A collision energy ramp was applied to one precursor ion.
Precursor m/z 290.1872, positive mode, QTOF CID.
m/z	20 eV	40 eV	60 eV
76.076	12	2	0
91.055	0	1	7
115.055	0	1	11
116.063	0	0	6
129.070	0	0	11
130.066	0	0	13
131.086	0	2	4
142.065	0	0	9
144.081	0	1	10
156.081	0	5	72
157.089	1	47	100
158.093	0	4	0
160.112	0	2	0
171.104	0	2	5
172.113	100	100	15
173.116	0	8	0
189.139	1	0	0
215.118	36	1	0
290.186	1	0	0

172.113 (C12H14N+) rules the low-energy spectrum, and 157.089 (C11H11N+) rules the high-energy one.
Note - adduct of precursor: [M+H]+
Exercise: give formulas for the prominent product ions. 215.118 C13H15N2O+; 172.113 C12H14N+; 157.089 C11H11N+; 156.081 C11H10N+; 144.081 C10H10N+; 130.066 C9H8N+; 129.070 C10H9+; 115.055 C9H7+
Assigned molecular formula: C16H23N3O2
Molecular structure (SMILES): O=C(NCCc1cn(C)c2cc(C)ccc12)NCC(C)O
